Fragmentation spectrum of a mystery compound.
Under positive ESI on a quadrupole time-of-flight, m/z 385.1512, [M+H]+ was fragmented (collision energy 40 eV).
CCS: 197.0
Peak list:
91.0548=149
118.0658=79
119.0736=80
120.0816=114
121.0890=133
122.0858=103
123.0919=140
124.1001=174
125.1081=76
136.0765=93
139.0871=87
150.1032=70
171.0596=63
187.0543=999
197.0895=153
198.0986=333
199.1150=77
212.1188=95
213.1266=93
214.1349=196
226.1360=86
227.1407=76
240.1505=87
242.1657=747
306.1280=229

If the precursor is [M+H]+, then M = 385.1512 - 1.0073 = 384.1439 Da.
Taking C17H22F2N4O2S from the 119 candidates at 10 ppm (+2.0 ppm error, RDBE 8).
Reading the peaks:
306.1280 C15H20N3O2S+, loss of C2H3F2N
197.0895 C10H11F2N2+, loss of C7H12N2O2S
125.1081 C7H13N2+, loss of C10H10F2N2O2S
124.1001 C7H12N2+, loss of C10H11F2N2O2S
123.0919 C7H11N2+, loss of C10H12F2N2O2S
Product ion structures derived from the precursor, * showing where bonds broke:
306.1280 *Cc1ccc(NS(=O)(=O)c2c(C)nn(CC)c2C)cc1C*
197.0895 *Nc1ccc2c(c1)CN(CC(F)F)C2
125.1081 *c1c(C)nn(CC)c1C
124.1001 *c1c(C)nn(CC)c1C
The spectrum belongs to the C17H22F2N4O2S compound CCn1nc(C)c(S(=O)(=O)Nc2ccc3c(c2)CN(CC(F)F)C3)c1C.
